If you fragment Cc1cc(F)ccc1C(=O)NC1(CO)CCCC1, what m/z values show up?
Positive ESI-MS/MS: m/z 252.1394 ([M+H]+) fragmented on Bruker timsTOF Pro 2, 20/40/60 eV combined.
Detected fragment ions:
137.0403	100
109.0455	51
154.0669	30
81.0711	13
83.0303	12
111.0616	7
252.1401	4
79.0551	3
98.0972	3
235.1133	3
155.0509	2
